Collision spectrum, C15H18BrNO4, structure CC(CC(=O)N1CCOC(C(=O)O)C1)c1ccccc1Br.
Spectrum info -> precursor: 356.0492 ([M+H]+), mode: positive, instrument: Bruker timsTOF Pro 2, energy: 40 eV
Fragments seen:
182.9816 <1.00> [C8H8Br+]
170.9640 <0.10>
168.9649 <0.08> [C7H6Br+]
132.0665 <0.17> [C5H10NO3+]
104.0623 <0.46> [C8H8+]
103.0557 <0.13> [C8H7+]
86.0604 <0.32> [C4H8NO+]
CCS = 165.0
